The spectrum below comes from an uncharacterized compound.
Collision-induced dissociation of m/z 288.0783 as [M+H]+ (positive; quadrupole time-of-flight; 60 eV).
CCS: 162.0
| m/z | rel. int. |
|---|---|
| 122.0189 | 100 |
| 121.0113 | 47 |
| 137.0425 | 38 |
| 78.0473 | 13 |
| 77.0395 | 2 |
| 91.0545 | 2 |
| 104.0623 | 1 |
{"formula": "C12H12F3N3S", "smiles": "CSc1ccc(CNc2nc(C(F)(F)F)c[nH]2)cc1"}
